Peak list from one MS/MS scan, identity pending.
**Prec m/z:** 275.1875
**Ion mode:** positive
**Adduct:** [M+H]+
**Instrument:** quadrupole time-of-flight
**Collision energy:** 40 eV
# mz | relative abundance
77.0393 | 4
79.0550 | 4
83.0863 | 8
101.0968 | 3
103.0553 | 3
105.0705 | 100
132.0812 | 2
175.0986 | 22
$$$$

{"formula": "C15H22N4O", "smiles": "Cc1ccc(Cc2nnn(CC(O)C(C)(C)C)n2)cc1"}
